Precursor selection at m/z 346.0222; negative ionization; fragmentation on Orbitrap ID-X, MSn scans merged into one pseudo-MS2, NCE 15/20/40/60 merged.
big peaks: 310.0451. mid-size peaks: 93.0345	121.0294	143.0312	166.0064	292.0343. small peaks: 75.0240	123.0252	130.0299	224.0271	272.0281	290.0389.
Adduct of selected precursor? [M+Cl]-. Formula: C15H12ClF2NO2. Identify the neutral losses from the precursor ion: ClH (hydrogen chloride) to 310.0451. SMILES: Cc1ccc(Cl)cc1NC(=O)c1ccc(OC(F)F)cc1.
